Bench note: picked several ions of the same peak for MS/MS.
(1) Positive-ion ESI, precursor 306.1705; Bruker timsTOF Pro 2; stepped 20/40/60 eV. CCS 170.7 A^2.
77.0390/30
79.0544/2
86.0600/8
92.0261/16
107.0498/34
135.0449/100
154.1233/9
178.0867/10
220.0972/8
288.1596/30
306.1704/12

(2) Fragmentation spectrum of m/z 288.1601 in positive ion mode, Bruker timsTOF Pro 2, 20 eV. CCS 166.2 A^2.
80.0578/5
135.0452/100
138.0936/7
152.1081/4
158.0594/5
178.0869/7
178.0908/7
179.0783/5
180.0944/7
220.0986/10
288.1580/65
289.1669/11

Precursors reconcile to 305.1632 from 306.1705 as [M+H]+, 305.1634 from 288.1601 as [M+H-H2O]+.
{"formula": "C17H23NO4", "fragments": "from the [M+H]+ precursor, 288.1596 C17H22NO3+, 135.0449 C8H7O2+, 107.0498 C7H7O+, 92.0261 C6H4O+, 77.0390 C6H5+", "smiles": "COc1cccc(C(=O)N2CCOCC2C2CCCC2O)c1"}
